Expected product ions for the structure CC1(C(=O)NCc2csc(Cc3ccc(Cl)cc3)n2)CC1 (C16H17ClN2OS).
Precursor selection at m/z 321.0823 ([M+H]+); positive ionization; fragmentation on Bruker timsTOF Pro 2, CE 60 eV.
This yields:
125.0157 : 100% (C7H6Cl+)
83.0488 : 9% (C5H7O+)
70.9952 : 8%
89.0387 : 7% (C7H5+)
99.0003 : 2%
150.0110 : 2%
